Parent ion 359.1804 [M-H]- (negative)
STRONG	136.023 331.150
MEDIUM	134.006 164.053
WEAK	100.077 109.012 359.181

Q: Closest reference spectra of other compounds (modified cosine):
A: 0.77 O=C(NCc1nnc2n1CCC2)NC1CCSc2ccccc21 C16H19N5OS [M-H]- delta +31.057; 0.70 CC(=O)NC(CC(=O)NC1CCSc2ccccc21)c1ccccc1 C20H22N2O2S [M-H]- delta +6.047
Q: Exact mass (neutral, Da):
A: 360.1871
Q: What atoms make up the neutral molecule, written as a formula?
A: C20H28N2O2S
Q: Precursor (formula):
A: C20H27N2O2S-
Q: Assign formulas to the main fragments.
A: 331.150 C18H23N2O2S-; 164.053 C9H10NS-; 136.023 C7H6NS-
Q: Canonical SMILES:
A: CC(C)(C)C(=O)N1CCC(C(=O)NC2CCSc3ccccc32)CC1
Q: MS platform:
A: Bruker timsTOF Pro 2
Q: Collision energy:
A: 40 eV
Q: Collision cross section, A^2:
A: 193.8
